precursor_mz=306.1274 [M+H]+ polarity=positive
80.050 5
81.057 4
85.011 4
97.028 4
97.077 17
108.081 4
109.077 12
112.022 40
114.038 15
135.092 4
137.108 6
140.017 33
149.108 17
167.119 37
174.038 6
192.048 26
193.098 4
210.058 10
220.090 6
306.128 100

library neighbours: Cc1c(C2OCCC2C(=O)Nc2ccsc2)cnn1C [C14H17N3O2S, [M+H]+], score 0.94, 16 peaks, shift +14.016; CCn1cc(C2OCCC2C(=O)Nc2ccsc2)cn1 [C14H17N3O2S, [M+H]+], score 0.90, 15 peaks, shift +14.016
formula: C15H19N3O2S
precursor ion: C15H20N3O2S+
name: (2S,3S)-2-(1,5-dimethyl-1H-pyrazol-4-yl)-N-(4-methylthiophen-3-yl)oxolane-3-carboxamide
smiles: Cc1cscc1NC(=O)C1CCOC1c1cnn(C)c1C
instrument: Bruker timsTOF Pro 2
collision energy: 20/40/60 eV combined
ccs: 176.6
